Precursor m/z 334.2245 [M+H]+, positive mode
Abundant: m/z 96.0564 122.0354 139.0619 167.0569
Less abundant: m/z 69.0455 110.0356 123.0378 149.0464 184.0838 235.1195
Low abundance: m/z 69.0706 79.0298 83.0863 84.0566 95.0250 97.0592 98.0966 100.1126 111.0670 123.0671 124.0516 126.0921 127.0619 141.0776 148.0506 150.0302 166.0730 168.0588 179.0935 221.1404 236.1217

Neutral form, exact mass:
333.2165
Candidate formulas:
C17H27N5O2 (+2.2 ppm), C16H32ClN3O2 (-3.2 ppm), C12H28ClN9 (+4.8 ppm), C15H26F3N5 (+9.6 ppm); 13 CHNOPSFCl formulas within 10 ppm
Based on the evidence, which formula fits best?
C17H27N5O2
Inferred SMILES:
C=CCC(CC)NC(=O)Nc1cnn(CC(=O)NC2CCCC2)c1
Instrument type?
Bruker timsTOF Pro 2
Collision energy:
40 eV
Collision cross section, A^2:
197.6
